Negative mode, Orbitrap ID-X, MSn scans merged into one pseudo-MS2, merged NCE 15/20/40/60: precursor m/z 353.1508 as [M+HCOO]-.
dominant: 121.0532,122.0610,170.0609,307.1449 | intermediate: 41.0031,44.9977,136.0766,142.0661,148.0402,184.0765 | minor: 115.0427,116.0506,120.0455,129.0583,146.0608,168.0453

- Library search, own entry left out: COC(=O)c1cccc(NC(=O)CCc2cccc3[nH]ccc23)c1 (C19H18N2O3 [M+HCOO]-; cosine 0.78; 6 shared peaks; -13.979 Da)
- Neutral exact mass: 308.1525
- Formulas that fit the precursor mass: C10H22FN6O2P (0.0 ppm), C19H20N2O2 (+0.4 ppm), C11H22ClFN6O (-0.5 ppm), C14H21ClN6 (+3.2 ppm); 14 CHNOPSFCl formulas within 5 ppm
- Elemental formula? C19H20N2O2
- Any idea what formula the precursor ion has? C20H21N2O4-
- Structure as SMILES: COc1ccc(C)cc1NC(=O)CCc1cccc2[nH]ccc12
- Which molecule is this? 3-(1H-INDOL-4-YL)-N-(2-METHOXY-5-METHYLPHENYL)PROPANAMIDE
